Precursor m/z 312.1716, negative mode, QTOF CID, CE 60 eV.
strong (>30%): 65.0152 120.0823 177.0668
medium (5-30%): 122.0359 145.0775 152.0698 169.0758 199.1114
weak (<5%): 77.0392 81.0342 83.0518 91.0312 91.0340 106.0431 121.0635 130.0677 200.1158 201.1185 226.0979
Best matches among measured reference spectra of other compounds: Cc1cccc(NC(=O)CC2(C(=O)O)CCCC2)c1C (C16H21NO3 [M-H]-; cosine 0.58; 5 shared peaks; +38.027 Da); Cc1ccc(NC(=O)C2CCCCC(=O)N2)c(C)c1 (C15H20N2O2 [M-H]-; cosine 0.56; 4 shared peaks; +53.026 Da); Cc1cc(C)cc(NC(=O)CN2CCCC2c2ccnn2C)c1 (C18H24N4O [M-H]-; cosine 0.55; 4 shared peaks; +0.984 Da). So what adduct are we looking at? [M-H]-. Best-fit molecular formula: C18H23N3O2. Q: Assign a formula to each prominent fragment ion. 177.0668 C9H9N2O2-; 169.0758 C11H9N2-; 122.0359 C5H4N3O-. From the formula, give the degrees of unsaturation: 9. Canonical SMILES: c1c(C)cc(-n2nc(C)cc2NC(=O)C2CCOCC2)cc1C.
